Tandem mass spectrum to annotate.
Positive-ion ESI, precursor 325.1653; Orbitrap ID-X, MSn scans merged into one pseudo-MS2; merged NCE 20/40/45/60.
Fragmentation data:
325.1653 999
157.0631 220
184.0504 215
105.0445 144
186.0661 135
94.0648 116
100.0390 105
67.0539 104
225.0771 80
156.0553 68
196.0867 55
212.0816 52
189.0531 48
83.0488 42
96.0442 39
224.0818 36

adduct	[M+H]+
formula	C18H20N4O2
smiles	O=C(c1cnc(-c2ccccn2)nc1)N(CC1CCOC1)C1CC1
